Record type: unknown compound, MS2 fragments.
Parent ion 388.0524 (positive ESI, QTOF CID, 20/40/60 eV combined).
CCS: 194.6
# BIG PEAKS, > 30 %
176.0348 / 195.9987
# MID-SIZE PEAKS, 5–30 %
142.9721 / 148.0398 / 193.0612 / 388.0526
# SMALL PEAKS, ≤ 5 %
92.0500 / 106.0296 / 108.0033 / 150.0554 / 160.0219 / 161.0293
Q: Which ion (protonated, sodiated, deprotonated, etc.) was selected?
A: [M+H]+
Q: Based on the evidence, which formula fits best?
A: C18H14ClN3O3S
Q: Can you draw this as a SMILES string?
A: O=C1COc2ccc(C(=O)NCCc3nc4cc(Cl)ccc4s3)cc2N1
